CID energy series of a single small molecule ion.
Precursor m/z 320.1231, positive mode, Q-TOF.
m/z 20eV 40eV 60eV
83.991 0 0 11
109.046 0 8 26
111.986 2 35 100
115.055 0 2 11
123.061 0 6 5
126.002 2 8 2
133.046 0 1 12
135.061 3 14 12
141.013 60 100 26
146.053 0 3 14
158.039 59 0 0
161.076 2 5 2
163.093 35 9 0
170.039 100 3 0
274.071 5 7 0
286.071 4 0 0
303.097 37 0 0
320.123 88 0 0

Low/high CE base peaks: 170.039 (C6H8N3OS+) / 111.986 (C4H2NOS+).
Question: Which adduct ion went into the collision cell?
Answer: [M+H]+
Question: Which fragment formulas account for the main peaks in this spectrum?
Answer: 303.097 C16H16FN2OS+; 170.039 C6H8N3OS+; 163.093 C11H12F+; 158.039 C10H5FN+; 146.053 C10H7F+; 141.013 C5H5N2OS+; 135.061 C9H8F+; 133.046 C9H6F+
Question: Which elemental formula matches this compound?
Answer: C16H18FN3OS
Question: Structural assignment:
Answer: c1cc(F)cc(C2C(C)CCN2C(=O)c2csc(CN)n2)c1
Question: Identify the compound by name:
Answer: 1-{4-[2-(3-fluorophenyl)-3-methylpyrrolidine-1-carbonyl]-1,3-thiazol-2-yl}methanamine
